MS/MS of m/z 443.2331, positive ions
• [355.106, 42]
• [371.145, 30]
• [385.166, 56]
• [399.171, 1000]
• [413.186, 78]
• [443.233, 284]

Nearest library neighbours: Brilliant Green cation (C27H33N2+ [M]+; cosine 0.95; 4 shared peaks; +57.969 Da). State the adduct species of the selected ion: [M]+. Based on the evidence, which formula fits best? C28H31N2O3+. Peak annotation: 413.186 C26H25N2O3+; 399.171 C25H23N2O3+; 385.166 C25H23NO3+. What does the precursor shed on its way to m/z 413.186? C2H6. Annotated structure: CCN(CC)c1ccc2c(-c3ccccc3C(=O)O)c3ccc(=[N+](CC)CC)cc-3oc2c1. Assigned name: Rhodamine B cation. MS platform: Orbitrap ID-X. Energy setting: 60% (normalized).
